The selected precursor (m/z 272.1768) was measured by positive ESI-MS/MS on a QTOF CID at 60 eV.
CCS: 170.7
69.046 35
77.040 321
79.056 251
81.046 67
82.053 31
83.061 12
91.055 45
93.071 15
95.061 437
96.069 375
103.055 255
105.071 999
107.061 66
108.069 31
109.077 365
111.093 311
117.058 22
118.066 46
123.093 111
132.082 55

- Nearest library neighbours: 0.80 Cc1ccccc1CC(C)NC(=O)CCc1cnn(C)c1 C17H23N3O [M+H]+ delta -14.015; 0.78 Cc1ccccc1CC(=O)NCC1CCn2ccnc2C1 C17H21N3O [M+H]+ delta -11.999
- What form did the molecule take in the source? [M+H]+
- neutral_monoisotopic_mass: 271.1685
- Identify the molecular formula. C16H21N3O
- Precursor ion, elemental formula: C16H22N3O+
- Peak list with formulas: 105.071 C8H9+; 96.069 C5H8N2+; 95.061 C5H7N2+
- Are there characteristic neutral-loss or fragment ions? 77.040 = phenyl
- Detected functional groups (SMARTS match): amide; benzene ring; imidazole
- Identify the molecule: N-[(3-methylphenyl)methyl]-2-[2-(propan-2-yl)-1H-imidazol-1-yl]acetamide
- Structure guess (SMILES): Cc1cccc(CNC(=O)Cn2ccnc2C(C)C)c1
